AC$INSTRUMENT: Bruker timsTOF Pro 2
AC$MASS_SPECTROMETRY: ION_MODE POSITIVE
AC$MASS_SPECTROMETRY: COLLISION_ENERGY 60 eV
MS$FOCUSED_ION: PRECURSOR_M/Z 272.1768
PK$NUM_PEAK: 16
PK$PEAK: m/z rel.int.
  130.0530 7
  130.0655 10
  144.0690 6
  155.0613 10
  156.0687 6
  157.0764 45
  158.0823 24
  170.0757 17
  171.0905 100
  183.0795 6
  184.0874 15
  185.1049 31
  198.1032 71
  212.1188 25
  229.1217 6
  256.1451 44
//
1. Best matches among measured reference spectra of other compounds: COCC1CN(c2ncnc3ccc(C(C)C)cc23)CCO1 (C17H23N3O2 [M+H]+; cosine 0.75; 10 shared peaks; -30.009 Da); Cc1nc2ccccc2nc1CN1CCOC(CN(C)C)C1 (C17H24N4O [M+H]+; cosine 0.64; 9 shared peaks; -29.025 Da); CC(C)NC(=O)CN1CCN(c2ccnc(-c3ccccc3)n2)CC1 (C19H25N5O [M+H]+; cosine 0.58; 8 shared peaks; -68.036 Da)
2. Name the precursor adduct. [M+H]+
3. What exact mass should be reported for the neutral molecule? 271.1685
4. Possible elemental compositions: C16H21N3O (+3.9 ppm), C11H21F4N3 (+8.7 ppm), C9H18FN9 (+9.6 ppm); 9 CHNOPSFCl formulas within 10 ppm
5. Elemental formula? C16H21N3O
6. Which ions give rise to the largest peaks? 198.1032 C12H12N3+; 171.0905 C11H11N2+; 157.0764 C10H9N2+
7. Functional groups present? benzene ring; morpholine; pyrimidine
8. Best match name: 4-[(2S)-2-methylmorpholin-4-yl]-6-(propan-2-yl)quinazoline
9. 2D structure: CC1CN(c2ncnc3ccc(C(C)C)cc23)CCO1
